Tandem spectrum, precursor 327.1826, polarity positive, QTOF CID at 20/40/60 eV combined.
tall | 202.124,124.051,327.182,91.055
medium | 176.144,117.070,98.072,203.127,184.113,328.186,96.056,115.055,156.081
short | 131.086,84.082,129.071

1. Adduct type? [M+H]+
2. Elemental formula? C18H22N4O2
3. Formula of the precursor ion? C18H23N4O2+
4. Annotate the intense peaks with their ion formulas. 202.124 C13H16NO+, 124.051 C5H6N3O+, 91.055 C7H7+
5. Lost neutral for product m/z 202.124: C5H7N3O
6. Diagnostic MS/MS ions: 91.055 = benzyl/tropylium; 84.082 = tetrahydropyridinium (piperidine type)
7. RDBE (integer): 10
8. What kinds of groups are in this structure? amide, benzene ring, piperidine, pyrazole
9. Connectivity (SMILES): Cn1ccc(NC(=O)C(=O)N2CCCCC2Cc2ccccc2)n1
